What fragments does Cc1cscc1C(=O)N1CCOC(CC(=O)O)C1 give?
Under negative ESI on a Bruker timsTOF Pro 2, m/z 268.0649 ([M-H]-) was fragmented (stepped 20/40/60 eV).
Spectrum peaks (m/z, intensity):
141.002=100%
97.012=89%
268.066=25%
224.076=11%
184.044=7%
209.053=3%
Ion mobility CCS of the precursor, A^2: 162.3
